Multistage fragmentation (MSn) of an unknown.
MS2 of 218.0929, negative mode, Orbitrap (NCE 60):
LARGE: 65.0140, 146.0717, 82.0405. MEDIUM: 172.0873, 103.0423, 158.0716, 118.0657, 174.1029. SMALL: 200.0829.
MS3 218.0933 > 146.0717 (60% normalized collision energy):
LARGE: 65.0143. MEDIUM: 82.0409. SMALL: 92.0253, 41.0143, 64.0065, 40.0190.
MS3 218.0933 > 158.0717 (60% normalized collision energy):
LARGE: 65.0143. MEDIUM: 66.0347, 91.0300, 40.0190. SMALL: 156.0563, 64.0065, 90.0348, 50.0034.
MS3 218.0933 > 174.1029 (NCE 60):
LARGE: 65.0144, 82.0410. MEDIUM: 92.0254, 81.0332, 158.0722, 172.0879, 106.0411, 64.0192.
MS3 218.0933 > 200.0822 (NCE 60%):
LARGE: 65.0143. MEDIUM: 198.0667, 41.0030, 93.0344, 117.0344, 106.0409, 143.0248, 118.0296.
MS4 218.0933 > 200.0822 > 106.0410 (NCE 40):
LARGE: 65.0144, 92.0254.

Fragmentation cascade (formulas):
C11H12N3O2- -(C3H4O2)-> C8H8N3-
C11H12N3O2- -(C2H4O2)-> C9H8N3-
C11H12N3O2- -(CO2)-> C10H12N3-
C11H12N3O2- -(H2O)-> C11H10N3O-
- Adduct: [M-H]-
- Predicted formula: C11H13N3O2
- Candidate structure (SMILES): Cc1nc2ccnn2c(C)c1CCC(=O)O
